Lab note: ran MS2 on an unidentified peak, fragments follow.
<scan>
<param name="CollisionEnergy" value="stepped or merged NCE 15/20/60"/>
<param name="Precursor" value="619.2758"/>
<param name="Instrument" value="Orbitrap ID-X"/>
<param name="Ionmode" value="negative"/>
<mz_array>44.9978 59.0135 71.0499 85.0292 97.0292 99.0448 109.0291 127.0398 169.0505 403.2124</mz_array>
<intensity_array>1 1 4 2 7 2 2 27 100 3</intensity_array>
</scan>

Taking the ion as [M+HCOO]-, the neutral mass is 619.2758 - 44.9982 = 574.2776 Da.
With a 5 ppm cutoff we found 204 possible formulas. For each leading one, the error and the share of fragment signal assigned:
C25H35FN10O5 0.0 ppm, 100%
C29H44F2O7S 0.0 ppm, 100%
C21H40F2N6O10 +0.3 ppm, 100%
C31H42O10 -0.3 ppm, 100%
Result: C31H42O10 (-0.3 ppm, RDBE 11). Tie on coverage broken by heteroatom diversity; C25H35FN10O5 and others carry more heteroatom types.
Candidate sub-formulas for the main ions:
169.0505 C8H9O4-, loss of C24H34O8
127.0398 C6H7O3-, loss of C26H36O9
97.0292 C5H5O2-, loss of C27H38O10
71.0499 C4H7O-, loss of C28H36O11
Substructure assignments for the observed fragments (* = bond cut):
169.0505 *C1OC(C)CC(OC(C)=O)C1(*)O
127.0398 *OC(C)CC(*)OC(C)=O
97.0292 *C(*)C1=CC(=O)OC1
It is Asclepin, C31H42O10; SMILES string O1C2CC3(C=O)C(CCC4C3CCC3(C)C(C5=CC(=O)OC5)CCC43O)CC2OC2OC(C)CC(OC(C)=O)C12O.
Based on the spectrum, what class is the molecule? Steroid lactones
